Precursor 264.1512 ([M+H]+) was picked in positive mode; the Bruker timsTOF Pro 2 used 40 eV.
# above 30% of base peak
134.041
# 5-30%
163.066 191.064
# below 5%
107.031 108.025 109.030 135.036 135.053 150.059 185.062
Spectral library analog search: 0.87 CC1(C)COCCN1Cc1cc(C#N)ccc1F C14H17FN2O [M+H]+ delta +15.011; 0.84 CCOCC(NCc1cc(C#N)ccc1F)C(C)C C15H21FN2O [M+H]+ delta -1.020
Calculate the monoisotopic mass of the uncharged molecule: 263.1434
Candidate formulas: C14H18FN3O (+2.0 ppm), C12H23FNO2P (-4.3 ppm), C17H17N3 (+6.4 ppm), C9H18F5N3 (+7.0 ppm); 10 CHNOPSFCl formulas within 10 ppm
Anyone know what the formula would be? C14H18FN3O
For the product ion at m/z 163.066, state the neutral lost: C5H11NO
Which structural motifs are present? amide, tertiary amine, nitrile, benzene ring, aryl fluoride
Proposed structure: CC(C)(C)N(CC(N)=O)Cc1ccc(F)cc1C#N
